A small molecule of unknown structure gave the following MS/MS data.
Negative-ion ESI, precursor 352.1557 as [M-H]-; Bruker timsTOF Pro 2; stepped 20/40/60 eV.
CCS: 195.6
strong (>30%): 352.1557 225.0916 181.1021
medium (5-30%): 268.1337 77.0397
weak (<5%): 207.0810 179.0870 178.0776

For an [M-H]- ion, the uncharged species has mass 352.1557 + 1.0073 = 353.1630 Da.
Within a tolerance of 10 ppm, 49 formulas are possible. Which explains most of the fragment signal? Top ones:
C21H23NO4 +0.8 ppm, 100%
C14H20FN7O3 +5.1 ppm, 100%
C12H28N5O3PS -5.9 ppm, 100%
C19H20FN5O -6.3 ppm, 100%
Rather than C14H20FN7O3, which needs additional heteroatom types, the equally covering C21H23NO4 is selected (+0.8 ppm, RDBE 11).
Annotated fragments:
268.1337 C17H18NO2-, loss of C4H4O2
181.1021 C14H13-, loss of C7H9NO4
179.0870 C14H11-, loss of C7H11NO4
77.0397 C6H5-, loss of C15H17NO4
Matched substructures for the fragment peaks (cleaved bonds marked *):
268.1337 *OCCN(*)C(=O)c1ccccc1CCc1ccccc1
181.1021 *c1ccccc1CCc1ccccc1
179.0870 *c1ccccc1CCc1ccccc1
77.0397 *c1ccccc1
All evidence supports C21H23NO4 with the connectivity O=C(O)CC1CN(C(=O)c2ccccc2CCc2ccccc2)CCO1.
